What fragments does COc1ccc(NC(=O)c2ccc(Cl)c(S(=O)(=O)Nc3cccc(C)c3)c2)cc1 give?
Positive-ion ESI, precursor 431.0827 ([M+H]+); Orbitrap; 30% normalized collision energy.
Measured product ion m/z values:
Tall (above 30% of base peak): [107.0725 [C7H9N+]]
Medium (5-30%): [106.0647 [C7H8N+]	208.0754 [C14H10NO+]	234.0316	308.0143 [C14H11ClNO3S+]	244.0521 [C14H11ClNO+]	431.0833 [C21H20ClN2O4S+]]
Short (below 5%): [367.1210]
